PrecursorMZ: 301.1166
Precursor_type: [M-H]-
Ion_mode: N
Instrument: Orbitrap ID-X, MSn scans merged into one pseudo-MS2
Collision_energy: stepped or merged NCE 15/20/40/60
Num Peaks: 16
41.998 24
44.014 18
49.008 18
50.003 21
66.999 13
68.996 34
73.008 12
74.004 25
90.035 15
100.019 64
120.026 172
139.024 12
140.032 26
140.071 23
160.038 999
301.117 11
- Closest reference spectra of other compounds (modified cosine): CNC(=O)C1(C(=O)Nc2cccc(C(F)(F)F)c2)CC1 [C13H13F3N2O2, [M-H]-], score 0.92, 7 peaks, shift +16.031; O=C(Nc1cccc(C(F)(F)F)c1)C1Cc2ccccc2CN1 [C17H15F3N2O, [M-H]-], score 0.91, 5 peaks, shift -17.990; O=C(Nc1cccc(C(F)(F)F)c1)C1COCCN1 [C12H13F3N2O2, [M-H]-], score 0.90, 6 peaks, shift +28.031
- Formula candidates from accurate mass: C19H20ClF (+0.4 ppm), C14H17F3N2O2 (-1.1 ppm), C10H23ClN2O6 (-1.9 ppm), C7H14F4N8O (+4.0 ppm); 21 CHNOPSFCl formulas within 5 ppm
- Which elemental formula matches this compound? C14H17F3N2O2
- Indicative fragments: 41.998 = cyanate
- Please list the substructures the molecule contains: alcohol, urea, benzene ring, trifluoromethyl
- 2D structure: O=C(NCCC(O)C1CC1)Nc1cccc(C(F)(F)F)c1
